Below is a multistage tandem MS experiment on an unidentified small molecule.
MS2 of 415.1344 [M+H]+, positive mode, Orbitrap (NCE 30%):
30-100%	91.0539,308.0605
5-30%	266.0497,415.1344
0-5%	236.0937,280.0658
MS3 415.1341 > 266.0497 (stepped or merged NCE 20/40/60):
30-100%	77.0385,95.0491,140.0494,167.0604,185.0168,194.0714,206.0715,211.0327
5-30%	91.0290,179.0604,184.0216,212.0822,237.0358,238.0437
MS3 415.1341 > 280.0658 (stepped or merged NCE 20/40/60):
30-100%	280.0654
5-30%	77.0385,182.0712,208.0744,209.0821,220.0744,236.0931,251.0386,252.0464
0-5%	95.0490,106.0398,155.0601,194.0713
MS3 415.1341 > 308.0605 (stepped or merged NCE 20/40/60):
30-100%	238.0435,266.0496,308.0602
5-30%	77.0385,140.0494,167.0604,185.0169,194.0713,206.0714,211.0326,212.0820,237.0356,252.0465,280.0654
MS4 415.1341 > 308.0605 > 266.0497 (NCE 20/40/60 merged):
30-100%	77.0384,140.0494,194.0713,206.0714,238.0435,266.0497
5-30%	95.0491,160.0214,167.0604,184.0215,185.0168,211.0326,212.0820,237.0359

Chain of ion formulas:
C22H19N6OS+ -(C9H11NO)-> C13H8N5S+
C22H19N6OS+ -(C8H9NO)-> C14H10N5S+
C22H19N6OS+ -(C7H9N)-> C15H10N5OS+ -(C2H2O)-> C13H8N5S+
formula: C22H18N6OS
smiles: O=C(CSc1nnc2c3cc(-c4ccccc4)nn3ccn12)NCc1ccccc1
name: N-BENZYL-2-[(9-PHENYLPYRAZOLO[1,5-A][1,2,4]TRIAZOLO[3,4-C]PYRAZIN-3-YL)SULFANYL]ACETAMIDE
